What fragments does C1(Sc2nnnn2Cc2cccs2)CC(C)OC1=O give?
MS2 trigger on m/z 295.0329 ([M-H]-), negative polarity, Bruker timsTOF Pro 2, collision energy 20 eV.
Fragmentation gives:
71.9784  26
82.9958  219
85.0114  161
129.0015  591
131.0171  345
137.0178  1000
166.9739  33
167.0569  110
195.0040  39
195.9880  206
252.0148  54
295.0324  193
CCS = 160.0
